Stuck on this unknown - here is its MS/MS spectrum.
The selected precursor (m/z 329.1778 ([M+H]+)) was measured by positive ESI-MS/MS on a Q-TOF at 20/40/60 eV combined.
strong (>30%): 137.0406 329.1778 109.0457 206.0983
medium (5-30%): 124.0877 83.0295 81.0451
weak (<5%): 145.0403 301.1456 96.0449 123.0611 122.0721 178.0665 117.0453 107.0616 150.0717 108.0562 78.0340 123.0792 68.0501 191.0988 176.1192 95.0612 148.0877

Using [M+H]+, the arithmetic 329.1778 - 1.0073 gives 328.1705 Da for M.
formula_candidates=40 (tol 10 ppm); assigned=C18H21FN4O; error=+1.8 ppm; rdbe=10
Annotated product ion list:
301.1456 C16H18FN4O+, loss of ethylene (C2H4)
206.0983 C12H13FNO+, loss of C6H9N3
137.0406 C8H6FO+, loss of C10H16N4
109.0457 C7H6F+, loss of C11H16N4O; fluorobenzyl
96.0449 C5H6NO+, loss of C13H16FN3
81.0451 C4H5N2+, loss of C14H17FN2O
The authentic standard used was 1-(3-fluoro-4-methylbenzoyl)-N-methyl-N-[(pyrimidin-2-yl)methyl]pyrrolidin-3-amine, C18H21FN4O, SMILES Cc1ccc(C(=O)N2CCC(N(C)Cc3ncccn3)C2)cc1F.
Stereo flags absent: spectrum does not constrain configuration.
